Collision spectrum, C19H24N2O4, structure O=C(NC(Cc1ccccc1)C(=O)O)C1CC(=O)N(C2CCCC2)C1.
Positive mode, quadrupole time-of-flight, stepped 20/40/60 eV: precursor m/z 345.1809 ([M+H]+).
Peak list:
major (>30%): 98.0973 [C6H12N+]	120.0817 [C8H10N+]	231.1135 [C13H15N2O2+]	277.1193 [C14H17N2O4+]	345.1813 [C19H25N2O4+] | moderate (5-30%): 202.0874 [C12H12NO2+]	248.0926 [C13H14NO4+]	299.1762 [C18H23N2O2+]
CCS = 184.3
